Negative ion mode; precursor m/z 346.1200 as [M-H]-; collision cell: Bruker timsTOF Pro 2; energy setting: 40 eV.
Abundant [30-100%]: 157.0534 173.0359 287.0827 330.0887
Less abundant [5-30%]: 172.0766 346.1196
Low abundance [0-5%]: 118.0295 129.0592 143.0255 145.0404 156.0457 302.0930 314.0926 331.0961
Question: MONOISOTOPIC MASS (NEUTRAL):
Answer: 347.1270
Question: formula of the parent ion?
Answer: C20H16N3O3-
Question: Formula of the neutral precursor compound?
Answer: C20H17N3O3
Question: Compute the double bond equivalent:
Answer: 14
Question: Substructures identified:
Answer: amide; lactam; methoxy; benzene ring; pyridine
Question: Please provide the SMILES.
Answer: COc1ccc2cc(C(=O)Nc3ccc4c(c3)C(=O)NC4)c(C)nc2c1
